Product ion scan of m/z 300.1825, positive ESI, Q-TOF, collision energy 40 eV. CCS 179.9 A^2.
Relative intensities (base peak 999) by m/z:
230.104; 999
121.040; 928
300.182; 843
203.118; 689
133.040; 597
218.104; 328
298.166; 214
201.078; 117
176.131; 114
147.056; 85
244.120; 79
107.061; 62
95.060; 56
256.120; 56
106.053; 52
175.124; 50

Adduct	[M+H]+
Formula	C16H21N5O
Groups	amide; aniline nitrogen; pyridine; pyrazole
Smiles	Cn1cc(NC(=O)c2ccc(N3CCCCCC3)nc2)cn1
